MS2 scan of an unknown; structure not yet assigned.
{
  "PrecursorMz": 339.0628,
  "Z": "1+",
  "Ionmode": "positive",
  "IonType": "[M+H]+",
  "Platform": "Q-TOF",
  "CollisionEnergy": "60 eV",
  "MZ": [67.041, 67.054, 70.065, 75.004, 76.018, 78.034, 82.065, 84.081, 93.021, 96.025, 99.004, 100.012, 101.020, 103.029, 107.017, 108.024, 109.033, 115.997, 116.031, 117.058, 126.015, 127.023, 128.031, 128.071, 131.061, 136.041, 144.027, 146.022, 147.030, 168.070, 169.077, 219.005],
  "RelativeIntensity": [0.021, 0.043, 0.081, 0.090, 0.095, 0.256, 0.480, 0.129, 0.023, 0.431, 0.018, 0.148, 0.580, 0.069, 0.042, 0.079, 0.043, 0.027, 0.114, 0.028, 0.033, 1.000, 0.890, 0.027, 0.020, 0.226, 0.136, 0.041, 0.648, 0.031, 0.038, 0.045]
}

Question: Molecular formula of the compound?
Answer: C12H13F3N2O4S
Question: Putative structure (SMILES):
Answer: O=C(O)C1CCCCN1S(=O)(=O)c1cccnc1C(F)(F)F
